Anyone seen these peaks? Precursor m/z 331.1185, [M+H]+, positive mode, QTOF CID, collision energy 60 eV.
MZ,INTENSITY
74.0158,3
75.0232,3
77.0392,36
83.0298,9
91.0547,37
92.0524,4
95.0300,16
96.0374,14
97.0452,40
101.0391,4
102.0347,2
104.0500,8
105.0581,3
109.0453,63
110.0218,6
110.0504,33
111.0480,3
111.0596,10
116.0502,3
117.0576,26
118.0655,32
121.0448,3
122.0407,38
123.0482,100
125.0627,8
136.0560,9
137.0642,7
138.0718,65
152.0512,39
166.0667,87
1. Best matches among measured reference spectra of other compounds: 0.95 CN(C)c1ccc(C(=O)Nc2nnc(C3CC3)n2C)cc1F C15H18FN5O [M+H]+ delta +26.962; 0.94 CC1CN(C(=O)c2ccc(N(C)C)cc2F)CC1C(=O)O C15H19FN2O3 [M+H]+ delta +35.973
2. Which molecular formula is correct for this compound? C14H14F4N4O
3. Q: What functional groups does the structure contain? amide, aniline nitrogen, benzene ring, pyrazole, trifluoromethyl, aryl fluoride
4. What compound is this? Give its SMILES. CN(C)c1ccc(C(=O)Nc2cnn(CC(F)(F)F)c2)cc1F
5. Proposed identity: 4-(dimethylamino)-3-fluoro-N-[1-(2,2,2-trifluoroethyl)-1H-pyrazol-4-yl]benzamide
